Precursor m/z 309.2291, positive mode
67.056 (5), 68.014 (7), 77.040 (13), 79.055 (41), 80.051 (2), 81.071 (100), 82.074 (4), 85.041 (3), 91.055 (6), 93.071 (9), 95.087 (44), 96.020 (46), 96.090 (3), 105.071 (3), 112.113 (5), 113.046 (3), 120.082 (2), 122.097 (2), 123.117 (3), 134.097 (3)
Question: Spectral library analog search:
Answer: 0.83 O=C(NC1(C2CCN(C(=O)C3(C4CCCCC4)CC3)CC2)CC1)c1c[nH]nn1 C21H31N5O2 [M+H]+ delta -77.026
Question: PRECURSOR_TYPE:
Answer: [M+H]+
Question: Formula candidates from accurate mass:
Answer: C16H28N4O2 (+1.9 ppm), C13H32N4O2S (-9.0 ppm), C11H26F2N8 (-9.8 ppm); 11 CHNOPSFCl formulas within 10 ppm
Question: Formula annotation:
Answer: C16H28N4O2
Question: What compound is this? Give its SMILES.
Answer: CC(C)(C)n1cc(C(=O)NC(CCO)C2CCCCC2)nn1
Question: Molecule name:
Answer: 1-tert-butyl-N-(1-cyclohexyl-3-hydroxypropyl)-1H-1,2,3-triazole-4-carboxamide
Question: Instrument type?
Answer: Bruker timsTOF Pro 2
Question: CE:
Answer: 60 eV
Question: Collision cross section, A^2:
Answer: 183.1
